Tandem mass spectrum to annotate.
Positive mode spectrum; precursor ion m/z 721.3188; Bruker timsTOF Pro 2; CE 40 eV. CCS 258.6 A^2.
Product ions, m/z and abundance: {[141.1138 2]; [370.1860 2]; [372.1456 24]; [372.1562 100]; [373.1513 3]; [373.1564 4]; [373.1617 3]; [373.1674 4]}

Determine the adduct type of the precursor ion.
[2M+Na]+
Suggest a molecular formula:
C18H19N7O
What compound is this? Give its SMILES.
O=C(c1ccc(-n2cccn2)nc1)N1CCCN(c2cccnn2)CC1
